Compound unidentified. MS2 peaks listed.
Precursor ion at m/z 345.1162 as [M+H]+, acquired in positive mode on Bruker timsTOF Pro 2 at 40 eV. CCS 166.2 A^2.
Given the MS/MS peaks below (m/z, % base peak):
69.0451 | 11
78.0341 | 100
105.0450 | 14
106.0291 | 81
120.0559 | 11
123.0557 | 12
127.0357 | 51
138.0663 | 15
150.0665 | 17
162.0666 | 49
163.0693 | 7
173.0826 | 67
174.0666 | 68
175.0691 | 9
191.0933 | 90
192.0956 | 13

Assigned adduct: [M+H]+. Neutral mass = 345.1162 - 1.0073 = 344.1089 Da.
Within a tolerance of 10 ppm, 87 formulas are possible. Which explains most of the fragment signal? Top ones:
C17H14F2N4O2 +1.3 ppm, 100%
C12H12N10O3 -1.3 ppm, 100%
C11H16N6O7 +2.5 ppm, 100%
Candidates C17H14F2N4O2 and C12H12N10O3 explain the spectrum equally; C17H14F2N4O2 is correct (+1.3 ppm, RDBE 12).
Sub-formulas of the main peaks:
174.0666 C9H8N3O+, loss of C8H7F2NO
173.0826 C9H9N4+, loss of C8H6F2O2
162.0666 C8H8N3O+, loss of C9H7F2NO
127.0357 C7H5F2+, loss of C10H10N4O2
78.0341 C5H4N+, loss of C12H11F2N3O2
Fragments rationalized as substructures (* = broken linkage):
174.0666 *CCc1noc(-c2ccccn2)n1
162.0666 *Cc1noc(-c2ccccn2)n1
127.0357 *Cc1cc(F)ccc1F
78.0341 *c1ccccn1
Everything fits O=C(Cc1cc(F)ccc1F)NCCc1noc(-c2ccccn2)n1, a C17H14F2N4O2 molecule.
